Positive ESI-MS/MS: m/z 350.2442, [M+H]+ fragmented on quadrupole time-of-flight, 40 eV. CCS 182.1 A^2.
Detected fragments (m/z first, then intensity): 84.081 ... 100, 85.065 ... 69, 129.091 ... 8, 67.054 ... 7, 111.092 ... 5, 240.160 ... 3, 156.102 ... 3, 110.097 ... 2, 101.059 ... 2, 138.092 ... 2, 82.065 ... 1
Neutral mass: 349.2365. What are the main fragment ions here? 240.160 C13H22NO3+, 156.102 C8H14NO2+, 129.091 C7H13O2+, 111.092 C6H11N2+, 85.065 C5H9O+, 84.081 C5H10N+, 67.054 C5H7+. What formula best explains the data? C19H31N3O3. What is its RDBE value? 6. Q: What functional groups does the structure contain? amide, piperidine, imidazole. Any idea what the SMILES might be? CC(OCC1CCCO1)C(=O)N1CCCC(n2ccnc2C(C)C)C1.
